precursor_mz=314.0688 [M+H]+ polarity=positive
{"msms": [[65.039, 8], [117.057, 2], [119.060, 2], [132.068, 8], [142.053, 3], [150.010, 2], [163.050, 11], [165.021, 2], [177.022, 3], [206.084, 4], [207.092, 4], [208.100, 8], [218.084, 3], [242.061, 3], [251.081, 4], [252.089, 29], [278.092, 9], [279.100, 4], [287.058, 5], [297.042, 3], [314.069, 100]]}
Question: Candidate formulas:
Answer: C11H17F2NO3S2 (-0.9 ppm), C16H12ClN3O2 (-0.9 ppm), C13H16Cl2F3N (+1.1 ppm); 28 CHNOPSFCl formulas within 5 ppm
Question: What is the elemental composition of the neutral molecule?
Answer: C16H12ClN3O2
Question: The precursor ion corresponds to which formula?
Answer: C16H13ClN3O2+
Question: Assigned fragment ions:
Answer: 279.100 C16H13N3O2+, 278.092 C16H12N3O2+, 218.084 C15H10N2+, 177.022 C9H6ClN2+
Question: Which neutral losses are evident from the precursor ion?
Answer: Cl (a chlorine radical) to 279.100; ClH (hydrogen chloride) to 278.092
Question: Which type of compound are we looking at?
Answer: Organoheterocyclic compounds > Azoles > Pyrazoles
Question: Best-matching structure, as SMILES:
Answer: c1nn(-c2ccc(C(=O)O)cc2)c(N)c1-c1ccc(Cl)cc1
Question: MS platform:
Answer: Orbitrap ID-X
Question: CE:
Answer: merged NCE 20/45/60
